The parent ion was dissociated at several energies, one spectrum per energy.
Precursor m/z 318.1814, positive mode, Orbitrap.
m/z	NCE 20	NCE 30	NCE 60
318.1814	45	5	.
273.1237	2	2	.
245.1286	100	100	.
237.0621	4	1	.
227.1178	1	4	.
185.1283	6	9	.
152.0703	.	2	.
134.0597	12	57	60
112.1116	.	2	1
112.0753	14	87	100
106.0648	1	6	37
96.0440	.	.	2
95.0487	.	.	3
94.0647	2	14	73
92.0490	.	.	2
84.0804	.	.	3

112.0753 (C6H10NO+) becomes the base peak at high energy, while 245.1286 (C14H17N2O2+) holds that role at low energy.
ADDUCT	[M+H]+
FRAGMENTS	245.1286 C14H17N2O2+; 134.0597 C8H8NO+; 112.0753 C6H10NO+; 106.0648 C7H8N+; 94.0647 C6H8N+
FORMULA	C17H23N3O3
SMILES	CN(C)C(=O)C1CC2OCCC2N1C(=O)CCc1cccnc1
